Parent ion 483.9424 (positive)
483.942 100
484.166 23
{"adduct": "[M+H]+", "formula": "C18H11Cl2N3O3S3", "instrument": "Orbitrap ID-X", "collision_energy": "NCE 20%"}
